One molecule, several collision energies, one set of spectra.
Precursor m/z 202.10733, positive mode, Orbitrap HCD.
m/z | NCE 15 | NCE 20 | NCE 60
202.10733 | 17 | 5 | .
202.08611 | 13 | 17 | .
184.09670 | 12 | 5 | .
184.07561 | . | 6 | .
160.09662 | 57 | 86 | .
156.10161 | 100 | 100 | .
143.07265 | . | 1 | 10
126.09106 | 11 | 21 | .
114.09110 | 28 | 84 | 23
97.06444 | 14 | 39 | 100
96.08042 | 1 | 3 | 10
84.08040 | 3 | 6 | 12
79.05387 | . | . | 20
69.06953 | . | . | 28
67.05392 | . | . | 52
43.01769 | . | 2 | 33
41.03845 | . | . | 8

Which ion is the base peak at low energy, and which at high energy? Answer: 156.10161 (C8H14NO2+) and 97.06444 (C6H9O+), respectively.
Q: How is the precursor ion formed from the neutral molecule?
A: [M+H]+
Q: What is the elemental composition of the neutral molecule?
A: C9H15NO4
Q: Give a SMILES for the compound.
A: CC(=O)NC(C(=O)O)C1CCOCC1
